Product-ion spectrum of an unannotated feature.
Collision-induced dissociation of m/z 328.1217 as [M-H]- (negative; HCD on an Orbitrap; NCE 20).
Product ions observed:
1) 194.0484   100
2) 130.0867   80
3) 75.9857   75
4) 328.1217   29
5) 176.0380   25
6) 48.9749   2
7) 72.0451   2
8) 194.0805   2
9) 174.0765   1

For [M-H]- the neutral molecule weighs 328.1217 + 1.0073 = 329.1290.
A 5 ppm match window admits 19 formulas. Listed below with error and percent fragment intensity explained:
C16H16FN5O2 +0.5 ppm, 73%
C9H24N5O4PS +1.0 ppm, 100%
C15H23NO5S -2.2 ppm, 99%
Tie-break: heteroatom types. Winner C15H23NO5S (-2.2 ppm, RDBE 5); runner-up C9H24N5O4PS needs more element kinds.
Main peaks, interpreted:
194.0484 C6H12NO4S-, loss of C9H10O
176.0380 C6H10NO3S-, loss of C9H12O2
130.0867 C6H12NO2-, loss of C9H10O3S
75.9857 CH2NOS-, loss of C14H20O4
Each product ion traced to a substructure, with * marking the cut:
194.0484 *S(=O)(=O)NCC1(O)CCOCC1
176.0380 *C1(CNS(*)(=O)=O)CCOCC1
130.0867 *NCC1(O)CCOCC1
Assigned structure COc1ccc(CCS(=O)(=O)NCC2(O)CCOCC2)cc1; molecular formula C15H23NO5S.
